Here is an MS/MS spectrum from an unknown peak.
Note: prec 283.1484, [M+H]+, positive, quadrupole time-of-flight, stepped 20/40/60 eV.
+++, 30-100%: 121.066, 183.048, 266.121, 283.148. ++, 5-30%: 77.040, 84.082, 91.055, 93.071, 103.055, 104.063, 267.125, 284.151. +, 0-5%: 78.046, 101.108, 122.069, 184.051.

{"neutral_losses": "H3N (ammonia) to 266.121", "formula": "C14H22N2O2S", "smiles": "CC(c1ccc(S(C)(=O)=O)cc1)N1CCC(N)CC1"}
